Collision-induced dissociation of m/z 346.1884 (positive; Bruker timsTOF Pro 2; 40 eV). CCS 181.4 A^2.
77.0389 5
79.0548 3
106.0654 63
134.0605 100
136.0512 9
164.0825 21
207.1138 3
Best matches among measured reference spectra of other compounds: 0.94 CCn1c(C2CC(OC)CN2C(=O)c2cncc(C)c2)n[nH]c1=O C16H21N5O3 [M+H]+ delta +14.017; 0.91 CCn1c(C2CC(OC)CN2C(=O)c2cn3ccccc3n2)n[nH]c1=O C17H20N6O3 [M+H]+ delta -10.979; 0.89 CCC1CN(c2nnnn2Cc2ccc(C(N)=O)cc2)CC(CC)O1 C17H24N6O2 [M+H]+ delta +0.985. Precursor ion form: [M+H]+. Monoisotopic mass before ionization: 345.1801. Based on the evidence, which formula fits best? C17H23N5O3. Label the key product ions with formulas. 164.0825 C8H10N3O+, 136.0512 C6H6N3O+, 134.0605 C8H8NO+, 106.0654 C7H8N+, 77.0389 C6H5+. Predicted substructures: amide; methoxy; pyridine; pyrrolidine. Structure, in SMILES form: CCc1cncc(C(=O)N2CC(OC)CC2c2n[nH]c(=O)n2CC)c1.
